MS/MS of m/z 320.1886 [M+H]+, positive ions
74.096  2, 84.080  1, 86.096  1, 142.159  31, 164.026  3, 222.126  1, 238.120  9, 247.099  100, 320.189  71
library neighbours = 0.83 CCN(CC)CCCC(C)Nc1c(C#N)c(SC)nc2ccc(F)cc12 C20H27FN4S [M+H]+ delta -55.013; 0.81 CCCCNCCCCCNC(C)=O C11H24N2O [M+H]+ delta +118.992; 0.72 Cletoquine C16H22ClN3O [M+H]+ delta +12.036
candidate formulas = C8H24ClF2N9 (+0.6 ppm), C18H26ClN3 (-0.6 ppm), C16H22FN5O (+1.5 ppm), C15H27ClFN3O (-4.2 ppm); 8 CHNOPSFCl formulas within 5 ppm
formula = C18H26ClN3
precursor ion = C18H27ClN3+
fragments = 247.099 C14H16ClN2+; 164.026 C9H7ClN+; 142.159 C9H20N+
rdbe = 7
class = Aminoquinolines and derivatives
smiles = CCN(CC)CCCC(C)Nc1ccnc2cc(Cl)ccc12
name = Chloroquine
instrument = Orbitrap ID-X
collision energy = NCE 20%
